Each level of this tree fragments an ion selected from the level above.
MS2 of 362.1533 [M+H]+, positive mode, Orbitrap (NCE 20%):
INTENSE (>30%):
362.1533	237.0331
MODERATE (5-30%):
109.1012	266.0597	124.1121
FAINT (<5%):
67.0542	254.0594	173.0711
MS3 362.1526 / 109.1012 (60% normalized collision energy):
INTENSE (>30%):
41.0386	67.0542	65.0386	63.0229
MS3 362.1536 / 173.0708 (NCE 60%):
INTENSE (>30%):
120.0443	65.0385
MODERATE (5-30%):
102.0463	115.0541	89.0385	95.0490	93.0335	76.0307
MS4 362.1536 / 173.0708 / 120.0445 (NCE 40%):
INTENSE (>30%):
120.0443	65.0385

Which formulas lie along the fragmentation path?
C18H24N3O3S+, minus C10H11N3O3S gives C8H13+
C18H24N3O3S+, minus C8H15NO2S gives C10H9N2O+, minus C3H3N gives C7H6NO+
1. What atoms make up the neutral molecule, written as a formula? C18H23N3O3S
2. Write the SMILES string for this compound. COc1ccccc1-n1cc(S(=O)(=O)N2CC3(CCCCC3)C2)cn1
